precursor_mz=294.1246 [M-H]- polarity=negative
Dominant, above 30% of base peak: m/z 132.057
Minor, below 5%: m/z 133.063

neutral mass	295.1321
formula	C17H17N3O2
fragments	132.057 C7H6N3-
name	N-(1H-1,3-benzodiazol-2-yl)-3-(2-methoxyphenyl)propanamide
smiles	COc1ccccc1CCC(=O)Nc1nc2ccccc2[nH]1
instrument	Bruker timsTOF Pro 2
collision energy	40 eV
ccs	174.7
